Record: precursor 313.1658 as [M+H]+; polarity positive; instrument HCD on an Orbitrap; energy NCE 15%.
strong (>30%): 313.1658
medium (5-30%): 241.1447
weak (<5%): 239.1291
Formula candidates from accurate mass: C17H20N4O2 (-0.3 ppm), C17H28OS2 (+1.2 ppm), C14H29FO2S2 (-2.5 ppm); 17 CHNOPSFCl formulas within 5 ppm. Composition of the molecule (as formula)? C17H20N4O2. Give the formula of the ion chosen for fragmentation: C17H21N4O2+. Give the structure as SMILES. CCOC(=O)c1nccc(N2CCCC(c3ccncc3)C2)n1.
